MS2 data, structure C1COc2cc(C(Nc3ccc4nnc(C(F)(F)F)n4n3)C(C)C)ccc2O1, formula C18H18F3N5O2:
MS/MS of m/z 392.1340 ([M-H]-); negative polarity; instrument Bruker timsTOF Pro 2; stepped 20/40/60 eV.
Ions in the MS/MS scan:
big peaks [above 30% of base peak]: [187.024 392.134]
mid-size peaks [5-30%]: [159.018 321.049 349.080]
small peaks [below 5%]: [293.053]
CCS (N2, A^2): 189.6
